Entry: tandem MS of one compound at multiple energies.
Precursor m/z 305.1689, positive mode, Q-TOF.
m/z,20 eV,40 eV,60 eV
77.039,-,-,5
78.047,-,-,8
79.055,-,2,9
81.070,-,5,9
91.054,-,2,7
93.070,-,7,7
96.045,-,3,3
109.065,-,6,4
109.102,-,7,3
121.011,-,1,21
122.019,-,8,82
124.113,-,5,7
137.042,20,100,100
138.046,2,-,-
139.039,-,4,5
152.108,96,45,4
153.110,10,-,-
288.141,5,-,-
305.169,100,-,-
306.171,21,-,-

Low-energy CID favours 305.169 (C17H25N2OS+), whereas high-energy CID favours 137.042 (C8H9S+).
{"adduct": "[M+H]+", "fragments": "152.108 C9H14NO+, 137.042 C8H9S+, 122.019 C7H6S+, 121.011 C7H5S+", "formula": "C17H24N2OS", "smiles": "CSc1ccc(CNC(=O)CC2CC3CCC(C2)N3)cc1"}
